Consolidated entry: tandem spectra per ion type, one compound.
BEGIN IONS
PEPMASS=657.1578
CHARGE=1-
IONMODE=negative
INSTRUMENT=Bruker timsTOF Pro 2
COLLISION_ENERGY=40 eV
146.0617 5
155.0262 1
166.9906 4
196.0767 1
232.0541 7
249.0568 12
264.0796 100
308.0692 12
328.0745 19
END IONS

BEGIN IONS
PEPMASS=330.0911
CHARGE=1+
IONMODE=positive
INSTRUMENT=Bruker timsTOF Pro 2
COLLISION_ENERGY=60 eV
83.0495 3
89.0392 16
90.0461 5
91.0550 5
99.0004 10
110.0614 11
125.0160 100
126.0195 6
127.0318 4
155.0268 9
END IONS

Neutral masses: 329.0825 from 657.1578 as [2M-H]-; 329.0838 from 330.0911 as [M+H]+.
formula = C15H17ClFNO4
fragments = from the [M+H]+ precursor, 91.0550 C4H8FO+, 89.0392 C4H6FO+, 83.0495 C5H7O+
smiles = COc1ccc(Cl)cc1CC(=O)N1CCC(CF)(C(=O)O)C1
name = 1-[2-(5-chloro-2-methoxyphenyl)acetyl]-3-(fluoromethyl)pyrrolidine-3-carboxylic acid
